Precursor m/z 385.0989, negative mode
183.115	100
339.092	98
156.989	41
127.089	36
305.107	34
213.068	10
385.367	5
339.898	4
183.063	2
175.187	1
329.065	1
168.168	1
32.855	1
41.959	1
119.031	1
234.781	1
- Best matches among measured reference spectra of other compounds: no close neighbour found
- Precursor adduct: [M+HCOO]-
- Neutral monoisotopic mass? 340.1012
- Which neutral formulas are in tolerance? C16H21ClN2O2S (-1.6 ppm), C17H13F5N2 (+2.4 ppm), C12H17ClN8S (+6.3 ppm), C10H13FN10OS (+8.4 ppm); 86 CHNOPSFCl formulas within 10 ppm
- Provide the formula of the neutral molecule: C16H21ClN2O2S
- Sum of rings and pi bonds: 7
- Resolved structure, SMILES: CC(SCc1cccc(Cl)c1)C(=O)N1CCCC(C(N)=O)C1
- Which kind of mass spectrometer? Bruker timsTOF Pro 2
- Energy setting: 20 eV
- Collision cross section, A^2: 186.9
